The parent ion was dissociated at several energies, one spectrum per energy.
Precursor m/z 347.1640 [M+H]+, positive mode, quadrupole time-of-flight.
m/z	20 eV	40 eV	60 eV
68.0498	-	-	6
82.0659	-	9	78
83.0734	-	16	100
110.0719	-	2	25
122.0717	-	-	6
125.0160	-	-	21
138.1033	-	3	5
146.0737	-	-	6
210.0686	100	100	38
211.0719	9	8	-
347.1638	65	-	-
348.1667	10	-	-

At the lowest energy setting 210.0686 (C11H13ClNO+) is the base peak; at the highest, 83.0734 (C5H9N+) is.
- Neutral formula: C18H23ClN4O
- Putative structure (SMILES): Cn1c(CN2CCC(Oc3ccccc3Cl)C2)nnc1C1CCC1
